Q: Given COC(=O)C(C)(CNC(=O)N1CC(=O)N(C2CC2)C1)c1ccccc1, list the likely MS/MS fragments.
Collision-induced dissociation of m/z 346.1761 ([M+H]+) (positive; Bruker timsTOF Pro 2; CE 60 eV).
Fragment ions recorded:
Intense (> 30 %): 70.0660, 115.0548, 105.0704, 117.0705, 91.0546, 142.0658 | Moderate (5–30 %): 160.0766, 121.0656, 133.0887, 77.0392, 85.0402, 79.0548, 103.0544, 132.0819, 148.0529, 131.0499
